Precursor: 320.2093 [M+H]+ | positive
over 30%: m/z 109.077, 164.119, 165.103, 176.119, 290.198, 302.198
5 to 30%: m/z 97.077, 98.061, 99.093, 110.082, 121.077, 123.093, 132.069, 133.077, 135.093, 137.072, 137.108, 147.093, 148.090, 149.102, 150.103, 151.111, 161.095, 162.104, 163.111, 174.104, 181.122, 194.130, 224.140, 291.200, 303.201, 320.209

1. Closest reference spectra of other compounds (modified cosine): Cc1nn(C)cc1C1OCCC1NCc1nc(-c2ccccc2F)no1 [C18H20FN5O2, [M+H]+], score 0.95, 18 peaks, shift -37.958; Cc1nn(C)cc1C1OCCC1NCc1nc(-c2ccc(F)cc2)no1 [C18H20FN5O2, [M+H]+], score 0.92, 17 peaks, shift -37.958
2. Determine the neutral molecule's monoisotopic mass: 319.2008
3. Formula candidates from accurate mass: C14H30N3O3P (-1.4 ppm), C15H30ClN3O2 (-2.0 ppm), C16H25N5O2 (+3.8 ppm), C13H26F5N3 (-8.4 ppm), C21H25N3 (-8.8 ppm); 12 CHNOPSFCl formulas within 10 ppm
4. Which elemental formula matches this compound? C16H25N5O2
5. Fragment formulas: 302.198 C16H24N5O+, 290.198 C15H24N5O+, 109.077 C6H9N2+
6. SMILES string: CCCCc1noc(CNC2CCOC2c2cnn(C)c2C)n1
7. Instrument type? Bruker timsTOF Pro 2
8. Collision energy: stepped 20/40/60 eV
